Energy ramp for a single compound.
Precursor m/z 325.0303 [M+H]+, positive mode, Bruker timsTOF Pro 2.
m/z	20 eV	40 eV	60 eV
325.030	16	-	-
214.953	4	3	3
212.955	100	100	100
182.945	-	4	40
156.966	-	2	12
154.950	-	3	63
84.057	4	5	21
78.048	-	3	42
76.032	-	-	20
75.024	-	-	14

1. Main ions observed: 212.955 C8H6BrO2+, 182.945 C7H4BrO+, 156.966 C6H6Br+, 154.950 C6H4Br+, 84.057 C3H6N3+, 78.048 C6H6+, 76.032 C6H4+, 75.024 C6H3+
2. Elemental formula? C12H13BrN4O2
3. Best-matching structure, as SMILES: Cn1cnnc1CNCc1cc(Br)c2c(c1)OCO2
